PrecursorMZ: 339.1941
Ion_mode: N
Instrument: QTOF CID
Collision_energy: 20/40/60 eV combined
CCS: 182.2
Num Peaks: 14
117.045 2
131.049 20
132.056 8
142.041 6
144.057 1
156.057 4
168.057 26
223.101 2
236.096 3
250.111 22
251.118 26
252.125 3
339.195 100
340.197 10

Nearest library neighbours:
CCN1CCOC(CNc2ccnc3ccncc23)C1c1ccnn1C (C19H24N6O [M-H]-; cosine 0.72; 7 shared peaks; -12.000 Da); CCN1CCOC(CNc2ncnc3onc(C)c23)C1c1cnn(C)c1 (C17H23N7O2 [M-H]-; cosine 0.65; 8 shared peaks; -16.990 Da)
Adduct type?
[M-H]-
Formulas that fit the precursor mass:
C15H33O6P (-0.3 ppm), C18H24N6O (+0.6 ppm), C17H28N2O5 (+4.6 ppm), C14H32N2O5S (-5.3 ppm), C17H31F3OS (-10.0 ppm); 34 CHNOPSFCl formulas within 10 ppm
Best-fit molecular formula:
C18H24N6O
Detected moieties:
tertiary amine; benzene ring; morpholine; imidazole; pyrazole
Structural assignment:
CCN1CCOC(CNc2nc3ccccc3[nH]2)C1c1ccnn1C
